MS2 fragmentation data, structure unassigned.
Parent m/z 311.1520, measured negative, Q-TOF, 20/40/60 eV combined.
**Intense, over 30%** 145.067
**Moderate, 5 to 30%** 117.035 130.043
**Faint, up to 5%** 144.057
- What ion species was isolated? [M-H]-
- Predicted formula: C17H20N4O2
- Give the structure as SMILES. C1(c2ccc(O)cc2)=CCN(C(=O)NCCn2ccnc2)CC1
- Annotated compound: 4-(4-hydroxyphenyl)-N-[2-(1H-imidazol-1-yl)ethyl]-1,2,3,6-tetrahydropyridine-1-carboxamide
